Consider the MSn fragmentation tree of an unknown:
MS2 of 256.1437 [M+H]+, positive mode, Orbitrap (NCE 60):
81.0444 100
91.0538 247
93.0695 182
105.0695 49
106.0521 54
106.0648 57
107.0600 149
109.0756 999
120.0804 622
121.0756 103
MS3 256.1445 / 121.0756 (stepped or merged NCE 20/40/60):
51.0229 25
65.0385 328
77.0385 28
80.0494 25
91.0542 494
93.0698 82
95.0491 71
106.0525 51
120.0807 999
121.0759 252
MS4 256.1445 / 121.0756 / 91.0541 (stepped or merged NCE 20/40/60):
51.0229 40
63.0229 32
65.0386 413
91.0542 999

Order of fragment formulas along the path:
C15H18N3O+, minus C8H9NO gives C7H9N2+, minus H2N2 gives C7H7+
{"formula": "C15H17N3O", "smiles": "Cc1ccccc1NC(=O)Cn1ccnc1C1CC1"}
